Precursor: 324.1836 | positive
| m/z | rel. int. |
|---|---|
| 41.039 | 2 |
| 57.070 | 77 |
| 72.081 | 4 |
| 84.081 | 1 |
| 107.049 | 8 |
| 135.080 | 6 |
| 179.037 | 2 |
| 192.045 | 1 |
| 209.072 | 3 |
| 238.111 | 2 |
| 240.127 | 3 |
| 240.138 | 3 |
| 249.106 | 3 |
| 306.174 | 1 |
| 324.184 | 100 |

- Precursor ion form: [M+H]+
- Possible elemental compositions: C16H26N3O2P (+0.2 ppm), C17H26ClN3O (-0.4 ppm), C14H29NO5S (-1.0 ppm), C12H23F2N5O3 (-1.8 ppm); 9 CHNOPSFCl formulas within 5 ppm
- Give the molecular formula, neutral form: C17H26ClN3O
- formula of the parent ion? C17H27ClN3O+
- What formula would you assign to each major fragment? 240.127 C12H19ClN3+; 72.081 C4H10N+; 57.070 C4H9+
- How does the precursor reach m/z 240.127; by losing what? C5H8O
- Diagnostic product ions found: 57.070 = butyl cation
- SMILES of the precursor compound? CCN1CCN(c2c(Cl)cccc2NC(=O)C(C)(C)C)CC1
- Name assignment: N-[3-chloro-2-(4-ethylpiperazin-1-yl)phenyl]-2,2-dimethylpropanamide
- Instrument: Orbitrap ID-X
- Which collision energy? merged NCE 20/45/60
